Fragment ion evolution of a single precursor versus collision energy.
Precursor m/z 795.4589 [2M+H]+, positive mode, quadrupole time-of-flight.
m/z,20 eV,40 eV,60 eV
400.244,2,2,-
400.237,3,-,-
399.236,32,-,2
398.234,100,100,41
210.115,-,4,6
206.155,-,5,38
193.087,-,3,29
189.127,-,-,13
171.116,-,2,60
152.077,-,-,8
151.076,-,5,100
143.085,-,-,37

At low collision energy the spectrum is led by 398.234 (C24H32NO4+); at high energy, 151.076 (C9H11O2+) takes over.
Q: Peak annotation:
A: 398.234 C24H32NO4+, 206.155 C13H20NO+, 193.087 C11H13O3+, 189.127 C13H17O+, 171.116 C13H15+, 151.076 C9H11O2+, 143.085 C11H11+
Q: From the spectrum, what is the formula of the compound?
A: C24H31NO4
Q: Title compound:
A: 3-(3,4-dimethoxyphenyl)-N-{[4-(4-methylphenyl)oxan-4-yl]methyl}propanamide
Q: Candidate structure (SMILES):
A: COc1ccc(CCC(=O)NCC2(c3ccc(C)cc3)CCOCC2)cc1OC
